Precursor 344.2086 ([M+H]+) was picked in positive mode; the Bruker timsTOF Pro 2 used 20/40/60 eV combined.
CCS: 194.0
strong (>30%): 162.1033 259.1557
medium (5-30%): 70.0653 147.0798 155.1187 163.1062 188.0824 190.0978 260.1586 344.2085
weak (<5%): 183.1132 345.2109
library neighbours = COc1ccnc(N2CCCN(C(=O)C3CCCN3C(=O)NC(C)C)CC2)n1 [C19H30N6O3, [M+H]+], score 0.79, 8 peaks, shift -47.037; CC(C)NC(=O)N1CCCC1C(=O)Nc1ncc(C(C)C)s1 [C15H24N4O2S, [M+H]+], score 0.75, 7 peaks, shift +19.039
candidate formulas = C18H25N5O2 (+1.5 ppm), C15H31F2NO3S (+6.0 ppm), C18H30FNO2S (+9.3 ppm); 29 CHNOPSFCl formulas within 10 ppm
formula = C18H25N5O2
fragments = 259.1557 C14H19N4O+, 162.1033 C9H12N3+, 70.0653 C4H8N+
diagnostic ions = 70.0653 = pyrrolinium (proline/pyrrolidine immonium)
smiles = Cc1nc2cc(NC(=O)C3CCCN3C(=O)NC(C)C)ccc2n1C
